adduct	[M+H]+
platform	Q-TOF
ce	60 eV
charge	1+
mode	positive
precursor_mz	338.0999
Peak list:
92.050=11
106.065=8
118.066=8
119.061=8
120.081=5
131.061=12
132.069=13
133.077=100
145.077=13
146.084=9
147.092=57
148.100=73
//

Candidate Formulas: C10H14F3N7OS (-1.9 ppm), C15H19N3O2S2 (+2.2 ppm), C15H14ClF2N5 (+6.1 ppm); 81 CHNOPSFCl formulas within 10 ppm
Formula: C15H19N3O2S2
Groups: sulfone, aniline nitrogen, benzene ring, thiazole
Smiles: CN1CCN(Cc2csc(CS(C)(=O)=O)n2)c2ccccc21
Name: 1-{[2-(methanesulfonylmethyl)-1,3-thiazol-4-yl]methyl}-4-methyl-1,2,3,4-tetrahydroquinoxaline
